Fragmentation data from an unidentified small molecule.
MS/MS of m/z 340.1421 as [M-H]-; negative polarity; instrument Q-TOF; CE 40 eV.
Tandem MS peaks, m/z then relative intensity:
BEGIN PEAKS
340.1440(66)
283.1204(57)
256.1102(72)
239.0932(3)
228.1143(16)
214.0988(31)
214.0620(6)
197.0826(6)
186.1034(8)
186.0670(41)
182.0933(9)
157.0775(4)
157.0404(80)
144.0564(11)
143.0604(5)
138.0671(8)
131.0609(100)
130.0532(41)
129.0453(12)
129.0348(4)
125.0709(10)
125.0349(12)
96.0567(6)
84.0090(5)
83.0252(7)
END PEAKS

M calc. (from [M-H]-): 340.1421 + 1.0073 = 341.1494 Da
For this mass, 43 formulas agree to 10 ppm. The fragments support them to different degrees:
C17H19N5O3 +1.7 ppm, 100%
C15H24N3O4P -3.1 ppm, 99%
C11H20N9O2P +4.7 ppm, 100%
C15H18F3N5O +8.9 ppm, 99%
C12H17F2N9O -8.9 ppm, 100%
Parsimony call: C17H19N5O3 (+1.7 ppm, RDBE 11) beats C11H20N9O2P, which covers the fragments equally but needs more heteroatom kinds.
Formulas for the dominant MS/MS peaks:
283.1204 C15H15N4O2-, loss of C2H3NO
256.1102 C14H14N3O2-, loss of C3H4N2O
157.0404 C9H5N2O-, loss of C8H13N3O2
131.0609 C8H7N2-, loss of C9H11N3O3
130.0532 C8H6N2-, loss of C9H12N3O3
Give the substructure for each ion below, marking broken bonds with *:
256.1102 *C1CN(C(=O)Cc2ccc3cn[nH]c3c2)CC(C)O1
157.0404 *C(=O)Cc1ccc2cn[nH]c2c1
131.0609 *Cc1ccc2cn[nH]c2c1
130.0532 *Cc1ccc2cn[nH]c2c1
Output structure N1(C(=O)Cc2ccc3cn[nH]c3c2)CC(C)OC(c2nnc(C)o2)C1, formula C17H19N5O3.
